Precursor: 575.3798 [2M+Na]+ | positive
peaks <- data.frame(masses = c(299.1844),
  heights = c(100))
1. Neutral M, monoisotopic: 276.1950
2. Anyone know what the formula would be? C15H24N4O
3. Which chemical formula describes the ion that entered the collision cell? C30H48N8NaO2+
4. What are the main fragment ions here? 299.1844 C15H24N4NaO+
5. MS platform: Bruker timsTOF Pro 2
6. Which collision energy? 20/40/60 eV combined
7. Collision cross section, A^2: 244.7
